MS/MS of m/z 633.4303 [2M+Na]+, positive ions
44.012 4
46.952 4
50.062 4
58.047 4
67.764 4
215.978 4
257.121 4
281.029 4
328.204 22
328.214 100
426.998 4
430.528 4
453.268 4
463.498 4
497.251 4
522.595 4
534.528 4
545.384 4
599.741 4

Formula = C16H27N5O
Fragments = 44.012 CH2NO+
Rdbe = 6
Smiles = CNc1nc(C)cc(C(=O)NC2CCN(C(C)(C)C)CC2)n1
Instrument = Bruker timsTOF Pro 2
Collision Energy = stepped 20/40/60 eV
Ccs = 275.9
